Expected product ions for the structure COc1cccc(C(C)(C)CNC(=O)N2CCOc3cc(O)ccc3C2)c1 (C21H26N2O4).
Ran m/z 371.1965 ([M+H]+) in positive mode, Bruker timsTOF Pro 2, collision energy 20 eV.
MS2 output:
<5%: [206.118 [C12H16NO2+] 123.044 [C7H7O2+] 180.139 [C11H18NO+] 209.093 [C10H13N2O3+] 163.112 [C11H15O+]]
5-30%: [249.160 [C14H21N2O2+] 192.066 [C10H10NO3+] 149.061 [C9H9O2+]]
>30%: [166.087 [C9H12NO2+] 371.197 [C21H27N2O4+]]
Ion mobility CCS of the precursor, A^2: 181.2
